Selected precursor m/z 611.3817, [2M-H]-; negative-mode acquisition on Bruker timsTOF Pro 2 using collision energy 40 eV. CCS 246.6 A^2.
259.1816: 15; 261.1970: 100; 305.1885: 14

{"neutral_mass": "306.1943", "formula": "C17H26N2O3", "smiles": "O=C(O)C1(C(=O)NCC2CCCN(CC3CC3)C2)CC=CC1"}
